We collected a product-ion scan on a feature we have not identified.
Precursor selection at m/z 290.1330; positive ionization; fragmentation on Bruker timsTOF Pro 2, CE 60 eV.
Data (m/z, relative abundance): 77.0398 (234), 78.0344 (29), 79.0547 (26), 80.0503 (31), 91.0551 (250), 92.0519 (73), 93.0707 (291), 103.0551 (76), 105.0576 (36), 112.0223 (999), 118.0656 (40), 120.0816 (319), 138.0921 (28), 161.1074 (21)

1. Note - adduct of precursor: [M+H]+
2. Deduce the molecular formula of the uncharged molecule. C15H19N3OS
3. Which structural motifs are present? amide, pyridine, thiazole
4. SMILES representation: CC(C)c1ccc(C(=O)N(C)CCc2nccs2)nc1
